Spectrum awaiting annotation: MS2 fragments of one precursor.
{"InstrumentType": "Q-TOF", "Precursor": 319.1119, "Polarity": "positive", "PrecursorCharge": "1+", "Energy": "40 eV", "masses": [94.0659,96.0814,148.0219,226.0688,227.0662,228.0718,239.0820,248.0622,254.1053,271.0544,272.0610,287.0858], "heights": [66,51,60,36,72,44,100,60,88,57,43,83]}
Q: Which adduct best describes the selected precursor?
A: [M+H]+
Q: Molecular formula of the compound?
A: C16H18N2O3S
Q: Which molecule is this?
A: 2-{2-[4-(methoxymethyl)thiophen-2-yl]ethenyl}-4-(propan-2-yl)pyrimidine-5-carboxylic acid
Q: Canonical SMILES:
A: COCc1csc(C=Cc2ncc(C(=O)O)c(C(C)C)n2)c1
